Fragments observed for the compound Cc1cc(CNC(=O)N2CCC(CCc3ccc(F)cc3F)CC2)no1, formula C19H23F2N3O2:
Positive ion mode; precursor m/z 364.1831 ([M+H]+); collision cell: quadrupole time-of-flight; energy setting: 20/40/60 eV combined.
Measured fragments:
127.0365 1.00
139.0511 0.04
141.0523 0.04
153.0521 0.10
167.0678 0.06
226.1413 0.15
252.1210 0.88
364.1836 0.21
